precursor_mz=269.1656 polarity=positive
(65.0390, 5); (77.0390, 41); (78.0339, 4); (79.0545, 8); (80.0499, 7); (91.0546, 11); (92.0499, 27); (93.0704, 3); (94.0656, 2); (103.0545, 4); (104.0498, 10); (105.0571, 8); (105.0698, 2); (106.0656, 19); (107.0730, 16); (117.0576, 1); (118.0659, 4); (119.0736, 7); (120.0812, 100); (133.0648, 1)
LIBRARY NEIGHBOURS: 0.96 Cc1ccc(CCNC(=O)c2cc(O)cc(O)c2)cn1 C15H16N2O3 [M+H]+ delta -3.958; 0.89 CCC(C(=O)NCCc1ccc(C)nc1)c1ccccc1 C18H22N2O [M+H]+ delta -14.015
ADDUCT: [M+H]+
FORMULA: C17H20N2O
PRECURSOR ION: C17H21N2O+
SMILES: c1cc(CCNC(=O)c2ccc(CC)cc2)cnc1C
NAME: 4-ethyl-N-[2-(6-methylpyridin-3-yl)ethyl]benzamide
INSTRUMENT: Bruker timsTOF Pro 2
COLLISION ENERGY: 60 eV
CCS: 168.5
